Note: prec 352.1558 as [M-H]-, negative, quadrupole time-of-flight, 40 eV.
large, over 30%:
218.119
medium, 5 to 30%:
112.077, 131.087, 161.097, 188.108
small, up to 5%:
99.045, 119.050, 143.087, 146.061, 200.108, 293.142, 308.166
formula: C21H23NO4
smiles: c1(C2OCCCC2C(=O)N(C)Cc2ccc(C(=O)O)cc2)ccccc1
